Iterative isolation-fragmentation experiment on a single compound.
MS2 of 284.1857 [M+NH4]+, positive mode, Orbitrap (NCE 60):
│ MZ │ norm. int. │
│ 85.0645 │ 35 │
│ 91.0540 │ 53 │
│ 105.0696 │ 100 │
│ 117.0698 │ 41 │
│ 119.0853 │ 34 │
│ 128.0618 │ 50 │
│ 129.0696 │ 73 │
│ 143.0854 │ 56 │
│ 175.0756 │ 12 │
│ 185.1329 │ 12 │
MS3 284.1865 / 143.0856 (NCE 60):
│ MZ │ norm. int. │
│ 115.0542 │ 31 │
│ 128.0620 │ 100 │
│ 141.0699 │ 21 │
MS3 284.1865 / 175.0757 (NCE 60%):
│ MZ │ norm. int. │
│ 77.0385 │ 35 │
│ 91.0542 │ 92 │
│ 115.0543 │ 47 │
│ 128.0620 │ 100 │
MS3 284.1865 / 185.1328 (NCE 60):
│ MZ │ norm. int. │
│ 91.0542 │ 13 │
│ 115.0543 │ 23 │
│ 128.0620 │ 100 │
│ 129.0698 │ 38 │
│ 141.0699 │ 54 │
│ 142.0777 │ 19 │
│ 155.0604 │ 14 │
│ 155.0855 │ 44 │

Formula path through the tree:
C15H26NO4+, minus C4H15NO4 gives C11H11+
C15H26NO4+, minus C4H15NO2 gives C11H11O2+
C15H26NO4+, minus CH9NO4 gives C14H17+
1. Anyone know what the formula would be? C15H22O4
2. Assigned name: britannilactone
3. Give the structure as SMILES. C=C1C(=O)OC2CC(C)=C(C(C)CCCO)C(O)C12
4. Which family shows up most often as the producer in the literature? Asteraceae
